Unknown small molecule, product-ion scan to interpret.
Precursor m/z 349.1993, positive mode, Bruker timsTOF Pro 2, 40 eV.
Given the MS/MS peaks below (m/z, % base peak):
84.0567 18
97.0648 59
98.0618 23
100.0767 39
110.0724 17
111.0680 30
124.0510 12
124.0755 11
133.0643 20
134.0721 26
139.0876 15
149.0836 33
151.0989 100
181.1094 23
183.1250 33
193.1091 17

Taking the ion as [M+H]+, the neutral mass is 349.1993 - 1.0073 = 348.1920 Da.
37 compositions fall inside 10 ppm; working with C16H24N6O3 (+3.0 ppm; RDBE 8).
Product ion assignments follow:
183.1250 C8H15N4O+, loss of C8H10N2O2
181.1094 C8H13N4O+, loss of C8H12N2O2
151.0989 C7H11N4+, loss of C9H14N2O3
149.0836 C7H9N4+, loss of C9H16N2O3
134.0721 C7H8N3+, loss of C9H17N3O3
111.0680 C4H7N4+, loss of C12H18N2O3
100.0767 C5H10NO+, loss of C11H15N5O2
Annotation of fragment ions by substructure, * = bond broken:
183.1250 *N1CC(OC)CC1c1nc(C)n[nH]1
181.1094 *N1CC(OC)CC1c1nc(C)n[nH]1
151.0989 *C1CC(c2nc(C)n[nH]2)N(*)C1
149.0836 *C1CC(c2nc(C)n[nH]2)N(*)C1
These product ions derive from C(=O)(COc1c(C)nn(C)c1C)N1CC(OC)CC1c1nc(C)n[nH]1, molecular formula C16H24N6O3.
